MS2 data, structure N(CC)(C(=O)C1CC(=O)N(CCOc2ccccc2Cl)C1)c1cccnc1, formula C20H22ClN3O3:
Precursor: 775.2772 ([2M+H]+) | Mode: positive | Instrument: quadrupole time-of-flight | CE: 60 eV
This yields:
110.0612 11, 123.0921 29, 177.1029 28, 184.0533 30, 205.0975 55, 218.1056 3, 260.1386 100
